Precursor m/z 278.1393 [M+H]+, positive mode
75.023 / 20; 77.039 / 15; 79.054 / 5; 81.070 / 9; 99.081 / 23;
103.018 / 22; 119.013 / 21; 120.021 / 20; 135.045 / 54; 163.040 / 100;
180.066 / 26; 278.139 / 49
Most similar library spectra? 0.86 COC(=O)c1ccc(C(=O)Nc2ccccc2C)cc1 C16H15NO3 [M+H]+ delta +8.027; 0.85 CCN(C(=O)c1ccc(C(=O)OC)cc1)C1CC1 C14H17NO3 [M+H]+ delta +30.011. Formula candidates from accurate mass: C15H19NO4 (+2.2 ppm), C13H24FNS2 (-5.0 ppm), C9H20N5O3P (+5.9 ppm), C13H16FN5O (-6.7 ppm), C8H16FN7O3 (+7.8 ppm); 16 CHNOPSFCl formulas within 10 ppm. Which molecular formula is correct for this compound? C15H19NO4. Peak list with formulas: 180.066 C9H10NO3+, 163.040 C9H7O3+, 135.045 C8H7O2+, 120.021 C7H4O2+, 119.013 C7H3O2+, 103.018 C7H3O+, 99.081 C6H11O+, 75.023 C6H3+. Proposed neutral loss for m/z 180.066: C6H10O. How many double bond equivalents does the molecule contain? 7. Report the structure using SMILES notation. c1ccc(C(=O)NC(C)C2CCCO2)cc1C(=O)OC. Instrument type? Bruker timsTOF Pro 2. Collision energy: stepped 20/40/60 eV. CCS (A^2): 165.8.
